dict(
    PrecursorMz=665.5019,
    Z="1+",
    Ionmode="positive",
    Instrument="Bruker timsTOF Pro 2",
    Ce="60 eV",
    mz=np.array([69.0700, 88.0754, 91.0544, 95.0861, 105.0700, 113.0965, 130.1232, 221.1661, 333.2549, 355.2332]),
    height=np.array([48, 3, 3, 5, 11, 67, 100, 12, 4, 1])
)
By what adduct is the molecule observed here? [2M+H]+
Proposed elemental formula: C20H32N2O2
Please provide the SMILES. CC1CC(NC(=O)NC(Cc2ccccc2)C(C)(C)C)CC(C)O1
